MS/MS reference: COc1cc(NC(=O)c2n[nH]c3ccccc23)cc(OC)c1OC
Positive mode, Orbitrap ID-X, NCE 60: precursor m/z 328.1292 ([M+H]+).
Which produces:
{{163.0502, 100%}; {153.0783, 3%}; {145.0395, 77%}; {135.0552, 3%}; {117.0445, 10%}; {90.0335, 8%}; {89.0383, 6%}; {81.0332, 2%}}
